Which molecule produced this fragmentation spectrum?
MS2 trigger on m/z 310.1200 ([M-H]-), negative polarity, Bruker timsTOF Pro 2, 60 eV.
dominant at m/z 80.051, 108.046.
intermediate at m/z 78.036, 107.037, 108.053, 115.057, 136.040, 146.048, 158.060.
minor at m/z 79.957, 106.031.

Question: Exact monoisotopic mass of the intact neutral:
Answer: 311.1270
Question: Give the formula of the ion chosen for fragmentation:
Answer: C17H16N3O3-
Question: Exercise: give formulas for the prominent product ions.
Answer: 158.060 C10H8NO-, 146.048 C8H6N2O-, 108.046 C6H6NO-, 80.051 C5H6N-, 78.036 C5H4N-
Question: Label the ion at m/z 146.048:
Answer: C8H6N2O-
Question: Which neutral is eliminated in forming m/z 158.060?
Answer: C7H8N2O2
Question: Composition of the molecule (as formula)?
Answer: C17H17N3O3
Question: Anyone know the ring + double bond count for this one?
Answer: 11
Question: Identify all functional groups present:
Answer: amide; benzene ring; pyridine
Question: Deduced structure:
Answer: Cc1cc(C(=O)N2Cc3ccccc3CC2C(N)=O)cc(=O)[nH]1
